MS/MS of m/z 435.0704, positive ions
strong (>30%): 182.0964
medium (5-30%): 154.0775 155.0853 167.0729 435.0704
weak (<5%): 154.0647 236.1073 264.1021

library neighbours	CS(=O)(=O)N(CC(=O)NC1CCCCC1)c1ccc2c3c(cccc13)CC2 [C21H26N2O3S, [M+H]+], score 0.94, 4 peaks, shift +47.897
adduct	[M+H]+
formula	C23H19BrN2O2
fragments	264.1021 C17H14NO2+; 182.0964 C13H12N+; 167.0729 C12H9N+; 155.0853 C12H11+; 154.0775 C12H10+
rdbe	15
smiles	O=C(Nc1ccccc1Br)C1CC(=O)N(c2ccc3c4c(cccc24)CC3)C1
instrument	Orbitrap ID-X
collision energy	NCE 20/30/60 merged
